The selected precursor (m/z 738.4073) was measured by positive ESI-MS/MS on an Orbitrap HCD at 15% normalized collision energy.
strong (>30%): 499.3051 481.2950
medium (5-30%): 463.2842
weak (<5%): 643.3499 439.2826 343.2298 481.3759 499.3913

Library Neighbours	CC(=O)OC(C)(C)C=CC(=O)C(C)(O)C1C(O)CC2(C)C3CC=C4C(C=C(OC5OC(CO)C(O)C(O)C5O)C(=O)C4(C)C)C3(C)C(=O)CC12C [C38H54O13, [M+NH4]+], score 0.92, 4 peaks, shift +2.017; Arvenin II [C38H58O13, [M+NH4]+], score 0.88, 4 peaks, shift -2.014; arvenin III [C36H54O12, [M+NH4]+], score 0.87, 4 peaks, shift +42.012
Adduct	[M+NH4]+
Formula	C38H56O13
Fragments	499.3051 C30H43O6+, 481.2950 C30H41O5+, 463.2842 C30H39O4+
Smiles	CC12CC(=O)C3(C)C4CC(OC5OC(CO)C(O)C(O)C5O)C(=O)C(C)(C)C4=CCC3C1(C)CC(O)C2C(C)(O)C(=O)C=CC(C)(C)OC(C)=O
Name	Arvenin I
Main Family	Cucurbitaceae
